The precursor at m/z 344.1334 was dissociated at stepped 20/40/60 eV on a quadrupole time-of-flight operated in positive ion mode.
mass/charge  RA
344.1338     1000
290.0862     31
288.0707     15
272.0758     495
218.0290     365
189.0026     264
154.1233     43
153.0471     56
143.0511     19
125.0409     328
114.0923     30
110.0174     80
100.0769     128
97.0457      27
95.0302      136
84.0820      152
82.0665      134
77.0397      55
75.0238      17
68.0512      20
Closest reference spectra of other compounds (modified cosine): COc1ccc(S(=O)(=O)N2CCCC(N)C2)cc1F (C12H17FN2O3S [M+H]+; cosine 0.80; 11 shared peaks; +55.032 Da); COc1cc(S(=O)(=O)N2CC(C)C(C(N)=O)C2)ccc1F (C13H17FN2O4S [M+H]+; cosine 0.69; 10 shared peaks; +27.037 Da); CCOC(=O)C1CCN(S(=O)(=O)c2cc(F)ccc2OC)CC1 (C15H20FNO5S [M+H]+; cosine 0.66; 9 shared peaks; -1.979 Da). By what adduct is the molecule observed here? [M+H]+. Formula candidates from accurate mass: C16H22FNO4S (+2.2 ppm), C12H22FNO9 (-5.1 ppm), C16H23ClFN3S (-7.0 ppm), C16H19F2NO5 (+8.7 ppm); 60 CHNOPSFCl formulas within 10 ppm. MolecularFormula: C16H22FNO4S. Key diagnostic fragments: 84.0820 = tetrahydropyridinium (piperidine type). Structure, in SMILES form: COc1cc(S(=O)(=O)N2CCC(OCC3CC3)CC2)ccc1F.
